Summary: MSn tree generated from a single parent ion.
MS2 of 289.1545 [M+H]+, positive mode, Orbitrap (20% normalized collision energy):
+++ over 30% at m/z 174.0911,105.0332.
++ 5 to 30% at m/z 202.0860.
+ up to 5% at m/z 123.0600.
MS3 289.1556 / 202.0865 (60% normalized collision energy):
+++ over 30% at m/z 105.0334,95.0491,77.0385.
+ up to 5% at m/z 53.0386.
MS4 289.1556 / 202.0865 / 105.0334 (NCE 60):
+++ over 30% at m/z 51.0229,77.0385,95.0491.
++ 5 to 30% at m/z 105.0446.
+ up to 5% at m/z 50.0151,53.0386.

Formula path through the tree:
C16H21N2O3+, minus C4H9NO gives C12H12NO2+, minus C5H7NO gives C7H5O+
Neutral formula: C16H20N2O3. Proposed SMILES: O=C(C1CCCN1C(=O)c1ccccc1)N1CCOCC1.
